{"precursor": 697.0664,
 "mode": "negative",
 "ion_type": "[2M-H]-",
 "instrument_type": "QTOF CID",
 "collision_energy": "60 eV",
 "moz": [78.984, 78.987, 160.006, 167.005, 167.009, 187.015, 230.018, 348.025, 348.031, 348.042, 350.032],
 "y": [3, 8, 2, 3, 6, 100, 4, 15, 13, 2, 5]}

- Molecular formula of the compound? C12H13F2N3O3S2
- Product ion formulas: 187.015 C7H5F2N2S-; 78.987 CH3O2S-
- Which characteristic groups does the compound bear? amide; sulfone; thiophene; pyrazole
- Structure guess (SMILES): Cn1nc(C(F)F)c2cc(C(=O)NC3CCS(=O)(=O)C3)sc21
